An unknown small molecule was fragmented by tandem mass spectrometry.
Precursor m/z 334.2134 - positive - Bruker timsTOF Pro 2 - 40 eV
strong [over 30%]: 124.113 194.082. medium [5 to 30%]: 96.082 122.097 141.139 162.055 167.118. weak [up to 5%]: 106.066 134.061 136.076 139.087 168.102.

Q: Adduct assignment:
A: [M+H]+
Q: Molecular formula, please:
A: C18H27N3O3
Q: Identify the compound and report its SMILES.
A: CCc1[nH]c(C(=O)NC2CCN3CCCCC23)c(C)c1C(=O)OC
